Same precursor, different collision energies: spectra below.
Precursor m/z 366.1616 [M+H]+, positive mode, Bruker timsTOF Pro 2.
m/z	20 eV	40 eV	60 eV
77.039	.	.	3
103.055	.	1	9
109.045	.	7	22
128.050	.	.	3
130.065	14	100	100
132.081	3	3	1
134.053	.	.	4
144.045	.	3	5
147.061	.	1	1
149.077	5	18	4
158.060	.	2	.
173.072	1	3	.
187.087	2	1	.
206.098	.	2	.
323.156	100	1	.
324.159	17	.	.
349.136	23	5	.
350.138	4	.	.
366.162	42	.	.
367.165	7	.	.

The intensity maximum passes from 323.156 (C20H20FN2O+) at low energy to 130.065 (C9H8N+) at high energy.
Question: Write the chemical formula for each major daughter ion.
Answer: 349.136 C21H18FN2O2+, 323.156 C20H20FN2O+, 149.077 C10H10F+, 130.065 C9H8N+, 109.045 C7H6F+
Question: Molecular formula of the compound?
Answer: C21H20FN3O2
Question: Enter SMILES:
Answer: NC(=O)c1cn(CC(=O)N2CCCC2c2ccc(F)cc2)c2ccccc12
